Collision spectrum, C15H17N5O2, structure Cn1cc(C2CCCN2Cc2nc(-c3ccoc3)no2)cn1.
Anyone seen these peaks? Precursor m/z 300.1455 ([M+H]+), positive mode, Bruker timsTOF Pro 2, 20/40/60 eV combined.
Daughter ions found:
(82.065 3) C5H8N+,
(83.061 3) C4H7N2+,
(92.049 3) C6H6N+,
(95.061 44) C5H7N2+,
(107.048 3),
(109.040 2) C5H5N2O+,
(120.068 5) C7H8N2+,
(123.089 2),
(133.076 4) C8H9N2+,
(135.092 100) C8H11N2+,
(164.118 50) C9H14N3+,
(218.094 4) C11H12N3O2+,
(300.146 4) C15H18N5O2+
Ion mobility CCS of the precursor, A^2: 164.2
